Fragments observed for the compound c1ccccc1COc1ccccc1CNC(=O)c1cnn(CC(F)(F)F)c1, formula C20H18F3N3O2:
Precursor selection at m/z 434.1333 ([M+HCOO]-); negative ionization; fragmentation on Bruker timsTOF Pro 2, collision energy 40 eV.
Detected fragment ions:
mz,intensity
93.034,23
109.022,19
118.042,6
120.047,47
147.033,20
149.033,100
151.016,36
171.056,9
178.994,6
187.046,8
187.052,49
192.042,14
214.063,51
237.059,17
297.070,44
297.078,13
CCS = 199.2
